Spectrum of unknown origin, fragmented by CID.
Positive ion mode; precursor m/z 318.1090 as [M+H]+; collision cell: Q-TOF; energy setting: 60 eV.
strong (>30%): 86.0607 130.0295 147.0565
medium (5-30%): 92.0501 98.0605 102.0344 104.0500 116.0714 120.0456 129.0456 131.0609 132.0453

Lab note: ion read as [M+H]+, so M = 318.1090 - 1.0073 = 317.1017 Da.
How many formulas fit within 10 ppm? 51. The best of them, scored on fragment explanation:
C15H15N3O5 +1.7 ppm, 100%
C13H17F2N3O2S +2.4 ppm, 100%
C9H16N7O4P +5.0 ppm, 100%
C13H12FN7O2 -6.1 ppm, 100%
C14H16N5O2P -7.7 ppm, 100%
Rather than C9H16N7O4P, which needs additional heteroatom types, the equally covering C15H15N3O5 is selected (+1.7 ppm, RDBE 10).
Explained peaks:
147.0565 C8H7N2O+, loss of C7H9NO4
131.0609 C8H7N2+, loss of C7H9NO5
130.0295 C8H4NO+, loss of C7H12N2O4
129.0456 C8H5N2+, loss of C7H11NO5
116.0714 C5H10NO2+, loss of C10H6N2O3
98.0605 C5H8NO+, loss of C10H8N2O4
86.0607 C4H8NO+, loss of C11H8N2O4
Here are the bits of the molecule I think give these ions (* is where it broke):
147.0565 *n1cnc2ccccc2c1=O
86.0607 *C1COCCN1*
Best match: O=C(O)C1COCCN1C(=O)Cn1cnc2ccccc2c1=O [C15H15N3O5]
